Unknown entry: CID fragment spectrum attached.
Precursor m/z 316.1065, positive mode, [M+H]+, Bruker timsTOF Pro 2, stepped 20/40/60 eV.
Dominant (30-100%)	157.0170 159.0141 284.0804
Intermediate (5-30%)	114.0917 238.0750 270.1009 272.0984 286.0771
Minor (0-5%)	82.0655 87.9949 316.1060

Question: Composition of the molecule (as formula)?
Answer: C13H18ClN3O4
Question: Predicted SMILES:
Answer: COCC1(C(=O)O)CCCN1C(=O)c1nn(C)c(C)c1Cl
